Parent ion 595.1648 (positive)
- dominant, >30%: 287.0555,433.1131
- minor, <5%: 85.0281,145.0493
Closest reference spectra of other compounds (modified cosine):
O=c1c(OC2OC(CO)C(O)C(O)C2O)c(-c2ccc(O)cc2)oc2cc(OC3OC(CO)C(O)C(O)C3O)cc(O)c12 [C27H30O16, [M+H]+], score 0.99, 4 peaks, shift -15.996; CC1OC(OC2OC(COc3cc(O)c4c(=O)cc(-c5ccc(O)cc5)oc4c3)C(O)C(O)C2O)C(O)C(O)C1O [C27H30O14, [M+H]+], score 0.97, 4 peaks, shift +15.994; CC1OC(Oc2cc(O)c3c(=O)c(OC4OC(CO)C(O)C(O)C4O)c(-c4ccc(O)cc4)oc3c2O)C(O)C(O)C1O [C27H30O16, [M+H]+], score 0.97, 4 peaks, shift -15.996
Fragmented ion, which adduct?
[M+H]+
Suggest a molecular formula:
C27H30O15
Which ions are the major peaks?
433.1131 C21H21O10+; 287.0555 C15H11O6+; 145.0493 C6H9O4+
Observed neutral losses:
C6H10O5 (an anhydrohexose) to 433.1131
Name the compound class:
Flavonoid glycosides
Give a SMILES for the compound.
CC1OC(Oc2cc(O)c3c(=O)c(OC4OC(CO)C(O)C(O)C4O)c(-c4ccc(O)cc4)oc3c2)C(O)C(O)C1O
Occurrence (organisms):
Vicia faba, Arabidopsis thaliana, Sinocrassula indica, Cleome droserifolia and 7 more
Instrument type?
Orbitrap ID-X
CE:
NCE 15
